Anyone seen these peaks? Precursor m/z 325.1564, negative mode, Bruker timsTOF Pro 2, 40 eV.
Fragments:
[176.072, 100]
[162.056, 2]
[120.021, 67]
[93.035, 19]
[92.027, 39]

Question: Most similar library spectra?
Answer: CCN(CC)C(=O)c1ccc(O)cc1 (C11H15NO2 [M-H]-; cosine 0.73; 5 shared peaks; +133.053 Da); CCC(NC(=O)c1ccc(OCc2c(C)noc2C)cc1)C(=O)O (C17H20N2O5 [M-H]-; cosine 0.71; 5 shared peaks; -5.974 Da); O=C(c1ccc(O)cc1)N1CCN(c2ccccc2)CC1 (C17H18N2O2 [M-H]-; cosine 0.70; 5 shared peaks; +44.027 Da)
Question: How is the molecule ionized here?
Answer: [M-H]-
Question: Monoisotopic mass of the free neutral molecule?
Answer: 326.1630
Question: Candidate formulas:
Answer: C16H23FN2O4 (-1.6 ppm), C19H22N2O3 (+1.9 ppm), C17H27O4P (-3.1 ppm), C15H28ClFO4 (-7.2 ppm); 39 CHNOPSFCl formulas within 10 ppm
Question: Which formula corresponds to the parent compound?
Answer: C19H22N2O3
Question: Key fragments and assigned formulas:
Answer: 176.072 C10H10NO2-, 120.021 C7H4O2-, 93.035 C6H5O-, 92.027 C6H4O-
Question: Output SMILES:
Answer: CC(Oc1ccc(C(=O)NC(C)(C)C(N)=O)cc1)c1ccccc1
Question: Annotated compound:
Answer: 2-methyl-2-{[4-(1-phenylethoxy)phenyl]formamido}propanamide
